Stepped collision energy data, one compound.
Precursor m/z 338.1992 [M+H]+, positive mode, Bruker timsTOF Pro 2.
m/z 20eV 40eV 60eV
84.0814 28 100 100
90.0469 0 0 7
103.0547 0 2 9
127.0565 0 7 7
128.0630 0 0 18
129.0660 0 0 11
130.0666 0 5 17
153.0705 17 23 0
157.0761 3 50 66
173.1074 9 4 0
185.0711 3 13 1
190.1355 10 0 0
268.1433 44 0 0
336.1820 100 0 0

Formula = C19H23N5O
Smiles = CC(C)(C)c1nn(-c2ccccc2)cc1CNc1nnc(C2CC2)o1
